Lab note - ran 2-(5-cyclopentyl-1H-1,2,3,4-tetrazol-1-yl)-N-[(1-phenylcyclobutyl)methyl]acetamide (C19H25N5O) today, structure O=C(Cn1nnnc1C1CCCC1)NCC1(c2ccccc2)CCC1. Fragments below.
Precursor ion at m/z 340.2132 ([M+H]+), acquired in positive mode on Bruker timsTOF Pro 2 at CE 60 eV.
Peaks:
# m/z	I(rel)	annotation
142.0776	2.6	C11H10+
131.0863	11.7	C10H11+
129.0700	8.9	C10H9+
128.0626	6.3	C10H8+
117.0704	4.3	C9H9+
116.0621	3.8	C9H8+
115.0551	6.6	C9H7+
103.0552	11.6	C8H7+
91.0550	100.0	C7H7+
